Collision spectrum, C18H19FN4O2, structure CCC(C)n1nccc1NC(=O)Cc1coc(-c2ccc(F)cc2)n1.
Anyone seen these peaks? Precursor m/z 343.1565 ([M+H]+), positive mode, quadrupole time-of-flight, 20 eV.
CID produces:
# mz	Relative	annotation
287.095	999	C14H12FN4O2+
204.046	527	C11H7FNO2+
343.157	415	C18H20FN4O2+
84.056	343	C3H6N3+
166.098	182
269.083	67	C14H10FN4O+
110.035	66	C4H4N3O+
178.067	43	C10H9FNO+
176.051	29	C10H7FNO+
140.119	22	C7H14N3+
CCS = 176.6
